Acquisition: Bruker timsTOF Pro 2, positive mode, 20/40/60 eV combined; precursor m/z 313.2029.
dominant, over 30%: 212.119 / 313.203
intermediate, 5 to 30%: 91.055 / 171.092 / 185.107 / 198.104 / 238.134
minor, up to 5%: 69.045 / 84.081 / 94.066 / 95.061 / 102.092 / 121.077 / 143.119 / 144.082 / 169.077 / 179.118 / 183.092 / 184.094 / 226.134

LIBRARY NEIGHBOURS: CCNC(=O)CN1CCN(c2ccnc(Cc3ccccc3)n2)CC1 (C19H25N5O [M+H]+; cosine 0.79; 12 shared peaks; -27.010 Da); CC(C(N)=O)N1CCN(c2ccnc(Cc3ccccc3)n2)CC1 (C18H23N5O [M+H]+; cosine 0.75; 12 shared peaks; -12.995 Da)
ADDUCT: [M+H]+
FORMULA: C18H24N4O
NAME: 3-[4-(2-benzylpyrimidin-4-yl)piperazin-1-yl]propan-1-ol
SMILES: OCCCN1CCN(c2ccnc(Cc3ccccc3)n2)CC1
